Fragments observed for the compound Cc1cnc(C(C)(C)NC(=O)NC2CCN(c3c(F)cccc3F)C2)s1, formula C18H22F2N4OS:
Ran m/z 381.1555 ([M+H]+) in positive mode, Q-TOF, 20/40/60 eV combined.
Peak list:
73.012 | 2.5%; 100.022 | 2.4%; 140.053 | 100.0% "C7H10NS+"; 157.080 | 9.5%; 182.078 | 9.1% "C10H10F2N+"; 183.062 | 6.3%; 199.105 | 7.7% "C10H13F2N2+"; 225.084 | 2.3% "C11H11F2N2O+"; 242.111 | 2.1% "C11H14F2N3O+"; 381.157 | 3.4% "C18H23F2N4OS+"
